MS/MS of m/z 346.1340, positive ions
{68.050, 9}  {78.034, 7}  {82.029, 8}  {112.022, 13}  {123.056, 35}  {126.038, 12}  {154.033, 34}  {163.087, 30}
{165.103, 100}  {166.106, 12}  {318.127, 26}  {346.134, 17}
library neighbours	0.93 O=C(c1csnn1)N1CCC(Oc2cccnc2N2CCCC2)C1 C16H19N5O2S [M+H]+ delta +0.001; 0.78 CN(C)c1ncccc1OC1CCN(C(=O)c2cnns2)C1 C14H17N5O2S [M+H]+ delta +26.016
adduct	[M+H]+
candidate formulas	C8H21ClFN9OS (+1.4 ppm), C16H19N5O2S (+2.3 ppm), C8H24ClN9S2 (-5.0 ppm), C13H21Cl2N7 (+9.2 ppm); 67 CHNOPSFCl formulas within 10 ppm
formula	C16H19N5O2S
groups	amide; pyridine; pyrrolidine
smiles	O=C(c1cnns1)N1CCC(Oc2cccnc2N2CCCC2)C1
instrument	Bruker timsTOF Pro 2
collision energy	20/40/60 eV combined
ccs	175.5
